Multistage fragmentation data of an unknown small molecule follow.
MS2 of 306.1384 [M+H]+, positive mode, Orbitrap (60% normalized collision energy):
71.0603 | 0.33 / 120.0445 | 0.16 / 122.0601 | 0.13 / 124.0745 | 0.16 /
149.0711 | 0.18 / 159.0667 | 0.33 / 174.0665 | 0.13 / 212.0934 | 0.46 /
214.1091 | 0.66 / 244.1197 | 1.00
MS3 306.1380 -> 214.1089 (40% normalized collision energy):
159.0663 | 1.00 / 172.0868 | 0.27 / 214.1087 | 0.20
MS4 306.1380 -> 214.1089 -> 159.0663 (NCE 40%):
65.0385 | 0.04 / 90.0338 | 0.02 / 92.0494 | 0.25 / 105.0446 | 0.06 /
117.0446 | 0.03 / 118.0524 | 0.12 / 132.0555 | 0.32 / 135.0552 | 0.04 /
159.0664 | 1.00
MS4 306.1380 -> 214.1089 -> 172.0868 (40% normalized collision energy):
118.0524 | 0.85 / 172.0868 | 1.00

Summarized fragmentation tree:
C14H20N5OS+ -(C3H8OS)-> C11H12N5+ -(C3H5N)-> C8H7N4+
C14H20N5OS+ -(C3H8OS)-> C11H12N5+ -(CH2N2)-> C10H10N3+
Predicted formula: C14H19N5OS. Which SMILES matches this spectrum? CCSC(C)c1nc(N)nc(Nc2ccccc2OC)n1.
